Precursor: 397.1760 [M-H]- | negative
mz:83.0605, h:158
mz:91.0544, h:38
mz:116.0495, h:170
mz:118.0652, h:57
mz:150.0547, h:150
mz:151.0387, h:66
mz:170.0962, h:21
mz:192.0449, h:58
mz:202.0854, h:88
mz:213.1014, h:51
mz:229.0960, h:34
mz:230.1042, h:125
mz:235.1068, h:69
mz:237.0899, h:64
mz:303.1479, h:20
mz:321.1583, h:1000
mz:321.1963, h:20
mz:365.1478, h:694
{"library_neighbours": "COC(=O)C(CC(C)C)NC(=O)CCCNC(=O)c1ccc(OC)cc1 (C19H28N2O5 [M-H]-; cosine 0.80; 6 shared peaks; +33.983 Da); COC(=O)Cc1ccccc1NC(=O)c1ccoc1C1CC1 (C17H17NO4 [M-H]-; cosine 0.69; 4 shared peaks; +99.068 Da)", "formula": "C22H26N2O5", "precursor_ion": "C22H25N2O5-", "groups": "ester, amide, methoxy, benzene ring", "smiles": "COC(=O)C(Cc1ccccc1)NC(=O)CCCNC(=O)c1cccc(OC)c1", "instrument": "Orbitrap ID-X", "collision_energy": "NCE 20%"}
